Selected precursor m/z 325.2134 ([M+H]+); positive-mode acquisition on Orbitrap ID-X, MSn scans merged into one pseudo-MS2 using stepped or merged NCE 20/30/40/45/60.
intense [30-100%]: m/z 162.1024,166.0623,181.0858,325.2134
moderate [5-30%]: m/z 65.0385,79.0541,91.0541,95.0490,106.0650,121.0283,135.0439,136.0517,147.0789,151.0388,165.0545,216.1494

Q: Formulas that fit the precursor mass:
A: C18H24N6 (-0.4 ppm), C16H33ClO4 (-1.9 ppm), C17H28N2O4 (+3.8 ppm), C15H25FN6O (-3.9 ppm); 12 CHNOPSFCl formulas within 5 ppm
Q: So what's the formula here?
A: C18H24N6
Q: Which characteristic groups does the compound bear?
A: piperidine, pyrimidine
Q: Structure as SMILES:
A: Cc1cc(NC2CCN(c3ncnc4c3CCCC4)CC2)ncn1
